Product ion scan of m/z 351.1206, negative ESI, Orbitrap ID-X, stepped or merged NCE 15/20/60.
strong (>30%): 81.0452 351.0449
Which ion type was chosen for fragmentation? [M+Cl]-. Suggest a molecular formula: C14H19F3N4O. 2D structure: CC(C)(C)NC(=O)C1CCN(c2nccc(C(F)(F)F)n2)C1.
